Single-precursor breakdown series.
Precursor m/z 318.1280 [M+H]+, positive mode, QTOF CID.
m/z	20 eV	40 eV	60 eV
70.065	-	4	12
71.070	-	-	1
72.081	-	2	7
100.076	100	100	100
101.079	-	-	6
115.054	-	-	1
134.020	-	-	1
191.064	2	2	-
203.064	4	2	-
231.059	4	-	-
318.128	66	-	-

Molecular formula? C16H19N3O2S. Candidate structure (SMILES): Cc1nc(NC(=O)CN2CCOCC2)sc1-c1ccccc1. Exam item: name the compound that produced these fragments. N-(4-methyl-5-phenyl-1,3-thiazol-2-yl)-2-(morpholin-4-yl)acetamide.
